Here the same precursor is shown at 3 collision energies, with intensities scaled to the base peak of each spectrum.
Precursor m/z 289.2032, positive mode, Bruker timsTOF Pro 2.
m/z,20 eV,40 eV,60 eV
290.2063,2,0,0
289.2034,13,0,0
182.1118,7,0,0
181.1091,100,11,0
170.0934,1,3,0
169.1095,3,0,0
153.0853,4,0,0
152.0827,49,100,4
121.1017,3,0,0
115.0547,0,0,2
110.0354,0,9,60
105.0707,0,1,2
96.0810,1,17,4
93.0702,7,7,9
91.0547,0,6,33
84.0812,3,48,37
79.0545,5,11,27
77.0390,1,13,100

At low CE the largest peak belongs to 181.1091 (C8H13N4O+); by high CE, 77.0390 (C6H5+) is largest.
Q: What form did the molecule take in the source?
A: [M+H]+
Q: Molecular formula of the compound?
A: C16H24N4O
Q: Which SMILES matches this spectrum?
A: Cc1c(C(=O)N2CC(C3CC3)C2C2CC2)nnn1C(C)C
